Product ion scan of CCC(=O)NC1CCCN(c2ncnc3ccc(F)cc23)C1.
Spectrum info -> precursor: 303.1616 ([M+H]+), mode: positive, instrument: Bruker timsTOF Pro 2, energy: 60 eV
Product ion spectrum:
tall [30-100%]: [84.0809 / 147.0361]
medium [5-30%]: [82.0653 / 120.0247 / 140.1073 / 149.0511 / 164.0622 / 175.0674 / 176.0631 / 188.0619 / 202.0780]
short [0-5%]: [67.0546]
Collision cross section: 167.3
